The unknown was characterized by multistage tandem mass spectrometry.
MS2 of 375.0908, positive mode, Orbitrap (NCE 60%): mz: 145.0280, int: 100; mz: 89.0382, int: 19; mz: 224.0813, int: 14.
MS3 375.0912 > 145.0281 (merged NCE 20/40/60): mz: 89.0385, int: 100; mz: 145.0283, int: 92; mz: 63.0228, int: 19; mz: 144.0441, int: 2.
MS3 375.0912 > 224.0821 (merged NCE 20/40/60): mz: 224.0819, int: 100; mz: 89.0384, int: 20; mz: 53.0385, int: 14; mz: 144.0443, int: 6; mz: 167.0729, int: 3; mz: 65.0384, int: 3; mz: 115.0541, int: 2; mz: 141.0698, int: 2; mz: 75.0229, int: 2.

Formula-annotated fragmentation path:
C20H15N4O2S+ -(C11H10N4S)-> C9H5O2+
C20H15N4O2S+ -(C7H5NOS)-> C13H10N3O+
The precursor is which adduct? [M+H]+
Identify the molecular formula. C20H14N4O2S
Report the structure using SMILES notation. c1ccc2cc(C(=O)Nc3cc(C)nn3-c3nc4ccccc4s3)oc2c1
